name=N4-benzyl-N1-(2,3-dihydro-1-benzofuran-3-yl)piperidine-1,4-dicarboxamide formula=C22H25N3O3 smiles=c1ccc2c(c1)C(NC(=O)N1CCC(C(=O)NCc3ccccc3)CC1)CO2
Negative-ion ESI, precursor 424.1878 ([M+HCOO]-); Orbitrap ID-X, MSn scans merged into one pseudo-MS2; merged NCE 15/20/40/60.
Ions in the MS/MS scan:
41.998;41 = CNO-,44.998;925,215.118;49 = C13H15N2O-,217.134;999 = C13H17N2O-,263.139;23,332.042;50,378.181;174 = C22H24N3O3-
